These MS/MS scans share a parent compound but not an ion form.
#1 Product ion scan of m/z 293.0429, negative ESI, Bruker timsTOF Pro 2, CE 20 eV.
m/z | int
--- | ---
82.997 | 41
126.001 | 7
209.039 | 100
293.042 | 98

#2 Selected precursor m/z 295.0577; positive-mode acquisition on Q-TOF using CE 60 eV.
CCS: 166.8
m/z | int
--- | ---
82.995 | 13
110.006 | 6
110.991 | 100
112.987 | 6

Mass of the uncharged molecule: 294.0502 from 293.0429 as [M-H]-, 294.0504 from 295.0577 as [M+H]+.
Give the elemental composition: C13H14N2O2S2. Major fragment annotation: from the [M-H]- precursor, 209.039 C9H9N2O2S-; 126.001 C5H4NOS-; 82.997 C4H3S-. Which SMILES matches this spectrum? CC(CNC(=O)c1cccs1)NC(=O)c1cccs1.
